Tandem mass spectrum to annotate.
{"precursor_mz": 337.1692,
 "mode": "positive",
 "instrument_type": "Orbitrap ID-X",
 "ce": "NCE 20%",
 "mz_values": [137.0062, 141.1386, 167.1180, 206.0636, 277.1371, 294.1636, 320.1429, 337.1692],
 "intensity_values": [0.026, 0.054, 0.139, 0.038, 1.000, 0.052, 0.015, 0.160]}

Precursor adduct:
[M+H]+
Assigned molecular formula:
C16H24N4O2S
Molecular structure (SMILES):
NC(=O)NC(CC(=O)N1CCC(N2CCCC2)C1)c1cccs1
Assigned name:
(3-{[1,3'-bipyrrolidin]-1'-yl}-3-oxo-1-(thiophen-2-yl)propyl)urea
